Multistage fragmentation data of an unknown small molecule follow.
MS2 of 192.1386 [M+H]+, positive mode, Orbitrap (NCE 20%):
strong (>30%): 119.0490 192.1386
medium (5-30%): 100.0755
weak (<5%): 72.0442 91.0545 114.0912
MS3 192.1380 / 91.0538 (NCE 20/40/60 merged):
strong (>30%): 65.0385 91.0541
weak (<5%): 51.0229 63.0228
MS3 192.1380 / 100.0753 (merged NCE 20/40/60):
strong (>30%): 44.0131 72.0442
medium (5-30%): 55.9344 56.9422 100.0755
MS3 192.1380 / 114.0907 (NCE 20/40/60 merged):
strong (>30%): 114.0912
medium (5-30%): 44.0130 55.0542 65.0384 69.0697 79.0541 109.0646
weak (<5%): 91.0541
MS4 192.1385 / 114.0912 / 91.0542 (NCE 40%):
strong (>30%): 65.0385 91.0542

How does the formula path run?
C12H18NO+, minus C5H11NO gives C7H7+
C12H18NO+, minus C7H8 gives C5H10NO+
Give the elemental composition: C12H17NO. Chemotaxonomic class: Benzenoids > Benzene and substituted derivatives > Toluenes. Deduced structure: CCN(CC)C(=O)c1cccc(C)c1. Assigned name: Diethyltoluamide.
